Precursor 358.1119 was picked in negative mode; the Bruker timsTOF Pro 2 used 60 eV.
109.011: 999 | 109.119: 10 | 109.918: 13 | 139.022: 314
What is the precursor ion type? [M-H]-. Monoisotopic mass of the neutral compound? 359.1191. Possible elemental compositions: C19H21NO4S (+0.1 ppm), C10H20F6N3O2P (-1.5 ppm), C12H26NO7PS (+6.7 ppm), C18H24Cl2FNO (-7.6 ppm); 82 CHNOPSFCl formulas within 10 ppm. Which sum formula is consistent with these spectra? C19H21NO4S. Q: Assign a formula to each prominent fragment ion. 139.022 C7H7OS-; 109.011 C6H5S-. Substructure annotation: carboxylic acid, amide, benzene ring, thiophene. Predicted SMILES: CCC(CNC(=O)c1cc2c(s1)CCOC2)(C(=O)O)c1ccccc1.
